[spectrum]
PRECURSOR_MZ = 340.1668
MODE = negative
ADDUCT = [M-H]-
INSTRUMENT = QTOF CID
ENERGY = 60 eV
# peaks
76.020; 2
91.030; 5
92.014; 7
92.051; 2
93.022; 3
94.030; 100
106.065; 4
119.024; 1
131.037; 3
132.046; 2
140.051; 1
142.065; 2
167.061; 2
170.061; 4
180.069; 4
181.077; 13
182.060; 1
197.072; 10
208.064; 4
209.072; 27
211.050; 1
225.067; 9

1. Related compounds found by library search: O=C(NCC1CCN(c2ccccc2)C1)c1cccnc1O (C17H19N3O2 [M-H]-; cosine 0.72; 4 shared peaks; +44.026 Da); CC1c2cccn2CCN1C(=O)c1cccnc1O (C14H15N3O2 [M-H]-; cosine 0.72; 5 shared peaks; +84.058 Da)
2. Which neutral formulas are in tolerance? C19H23N3O3 (+0.4 ppm), C16H24FN3O4 (-3.0 ppm), C11H28ClN7OS (-7.0 ppm); 42 CHNOPSFCl formulas within 10 ppm
3. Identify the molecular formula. C19H23N3O3
4. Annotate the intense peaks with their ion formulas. 225.067 C13H9N2O2-, 209.072 C13H9N2O-, 197.072 C12H9N2O-, 181.077 C12H9N2-, 94.030 C5H4NO-
5. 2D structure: CC1CN(Cc2ccccc2NC(=O)c2cccnc2O)CC(C)O1
